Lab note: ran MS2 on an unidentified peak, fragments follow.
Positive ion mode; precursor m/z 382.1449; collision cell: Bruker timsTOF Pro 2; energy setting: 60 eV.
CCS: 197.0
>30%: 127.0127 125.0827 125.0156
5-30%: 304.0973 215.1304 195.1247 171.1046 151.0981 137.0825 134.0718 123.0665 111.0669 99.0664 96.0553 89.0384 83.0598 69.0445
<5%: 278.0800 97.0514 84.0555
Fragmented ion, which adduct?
[M+H]+
Empirical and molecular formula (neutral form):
C17H21ClFN5O2
functional_groups:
amide; aniline nitrogen; benzene ring; morpholine; aryl chloride
Inferred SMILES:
Cn1c(C(=O)NCc2ccc(Cl)cc2)nnc1N1CCOC(CCF)C1
